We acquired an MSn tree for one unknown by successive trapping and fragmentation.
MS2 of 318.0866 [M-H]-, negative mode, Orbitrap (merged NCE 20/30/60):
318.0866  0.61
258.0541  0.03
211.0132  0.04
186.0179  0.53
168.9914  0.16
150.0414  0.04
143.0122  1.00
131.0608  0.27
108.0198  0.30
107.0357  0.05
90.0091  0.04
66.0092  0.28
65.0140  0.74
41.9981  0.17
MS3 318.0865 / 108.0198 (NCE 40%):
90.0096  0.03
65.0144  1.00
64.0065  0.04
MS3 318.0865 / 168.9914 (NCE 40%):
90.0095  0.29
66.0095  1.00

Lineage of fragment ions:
C13H13ClN7O-, minus C8H11N3 gives C5H2ClN4O-
{"formula": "C13H14ClN7O", "class": "Diazines / Pyrazines", "smiles": "NC(=NCc1ccccc1)NC(=O)c1nc(Cl)c(N)nc1N", "name": "Benzamil"}
